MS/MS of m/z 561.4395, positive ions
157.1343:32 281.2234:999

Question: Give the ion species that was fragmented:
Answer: [2M+H]+
Question: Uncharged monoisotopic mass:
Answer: 280.2151
Question: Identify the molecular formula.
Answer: C16H28N2O2
Question: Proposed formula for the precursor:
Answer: C32H57N4O4+
Question: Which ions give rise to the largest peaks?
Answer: 281.2234 C16H29N2O2+; 157.1343 C8H17N2O+
Question: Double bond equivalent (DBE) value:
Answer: 4
Question: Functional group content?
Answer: amide
Question: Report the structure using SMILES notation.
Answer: CC1(C)C(C(=O)N2CCCC(CC(N)=O)CC2)C1(C)C
Question: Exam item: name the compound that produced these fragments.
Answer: 2-[1-(2,2,3,3-tetramethylcyclopropanecarbonyl)azepan-4-yl]acetamide
Question: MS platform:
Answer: Bruker timsTOF Pro 2
Question: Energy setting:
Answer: 20 eV
Question: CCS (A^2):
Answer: 229.4
